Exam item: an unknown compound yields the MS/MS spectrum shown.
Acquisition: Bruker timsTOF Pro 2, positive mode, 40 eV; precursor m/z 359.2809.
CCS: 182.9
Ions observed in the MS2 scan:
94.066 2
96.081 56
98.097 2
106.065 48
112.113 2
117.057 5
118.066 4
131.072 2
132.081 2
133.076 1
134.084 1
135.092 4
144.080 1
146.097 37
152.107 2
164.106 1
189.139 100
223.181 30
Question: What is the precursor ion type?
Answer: [M+H]+
Question: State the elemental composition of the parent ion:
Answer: C21H35N4O+
Question: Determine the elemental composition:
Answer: C21H34N4O
Question: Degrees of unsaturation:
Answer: 7
Question: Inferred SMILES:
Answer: CC(C)N1CCCC(N(C)C2CCN(CCc3ccccn3)CC2)C1=O
